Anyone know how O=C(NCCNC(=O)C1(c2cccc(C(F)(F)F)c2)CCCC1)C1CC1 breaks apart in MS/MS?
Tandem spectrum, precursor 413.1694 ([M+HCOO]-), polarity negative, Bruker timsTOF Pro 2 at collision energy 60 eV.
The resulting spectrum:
213.0892	100	C12H12F3-
211.0734	98	C12H10F3-
185.0576	59	C10H8F3-
193.0836	51	C12H11F2-
173.0772	19	C12H10F-
191.0673	11	C12H9F2-
171.0603	9	C12H8F-
153.0701	5	C12H9-
151.0527	3
145.0279	3	C7H4F3-
Collision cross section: 194.5
